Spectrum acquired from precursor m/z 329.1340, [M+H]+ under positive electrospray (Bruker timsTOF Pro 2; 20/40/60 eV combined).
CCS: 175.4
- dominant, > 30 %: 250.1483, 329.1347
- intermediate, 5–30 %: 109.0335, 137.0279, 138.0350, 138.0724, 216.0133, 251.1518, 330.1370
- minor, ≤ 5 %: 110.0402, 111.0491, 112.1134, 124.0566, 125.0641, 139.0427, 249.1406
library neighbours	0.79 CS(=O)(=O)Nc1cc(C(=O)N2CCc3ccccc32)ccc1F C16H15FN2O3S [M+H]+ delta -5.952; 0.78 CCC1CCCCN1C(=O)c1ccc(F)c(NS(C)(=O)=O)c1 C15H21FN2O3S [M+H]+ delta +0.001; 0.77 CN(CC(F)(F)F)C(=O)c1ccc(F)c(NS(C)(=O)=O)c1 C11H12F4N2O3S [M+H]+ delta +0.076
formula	C15H21FN2O3S
smiles	CC1CCCN(C(=O)c2ccc(F)c(NS(C)(=O)=O)c2)CC1
